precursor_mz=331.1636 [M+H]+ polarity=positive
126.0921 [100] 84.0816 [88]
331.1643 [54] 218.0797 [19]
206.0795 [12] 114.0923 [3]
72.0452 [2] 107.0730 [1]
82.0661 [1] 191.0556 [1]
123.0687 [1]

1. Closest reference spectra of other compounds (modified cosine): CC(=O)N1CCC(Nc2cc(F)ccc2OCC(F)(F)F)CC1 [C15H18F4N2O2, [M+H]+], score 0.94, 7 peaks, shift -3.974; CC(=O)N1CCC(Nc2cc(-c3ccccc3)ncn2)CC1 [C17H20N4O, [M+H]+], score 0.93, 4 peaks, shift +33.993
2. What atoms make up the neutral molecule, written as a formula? C16H21F3N2O2
3. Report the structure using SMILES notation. CC(=O)N1CCC(Nc2cccc(OCC(F)(F)F)c2C)CC1
4. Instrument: Bruker timsTOF Pro 2
5. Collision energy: stepped 20/40/60 eV
6. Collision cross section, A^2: 174.7
